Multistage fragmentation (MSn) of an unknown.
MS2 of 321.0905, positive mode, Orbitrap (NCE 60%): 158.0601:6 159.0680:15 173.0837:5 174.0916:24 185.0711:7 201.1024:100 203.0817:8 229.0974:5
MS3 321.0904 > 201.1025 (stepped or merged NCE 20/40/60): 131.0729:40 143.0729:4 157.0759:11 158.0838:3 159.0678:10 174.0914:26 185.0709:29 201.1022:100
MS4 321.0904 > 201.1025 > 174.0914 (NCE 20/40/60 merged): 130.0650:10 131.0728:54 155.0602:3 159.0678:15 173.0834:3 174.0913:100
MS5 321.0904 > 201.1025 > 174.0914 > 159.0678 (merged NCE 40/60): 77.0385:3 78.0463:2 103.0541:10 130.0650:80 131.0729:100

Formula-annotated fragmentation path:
C15H17N2O4S+ -(C3H4O3S)-> C12H13N2O+ -(CHN)-> C11H12NO+ -(CH3)-> C10H9NO+
adduct: [M+H]+
formula: C15H16N2O4S
smiles: COc1ccc2nccc(C(=O)NC3CCS(=O)(=O)C3)c2c1
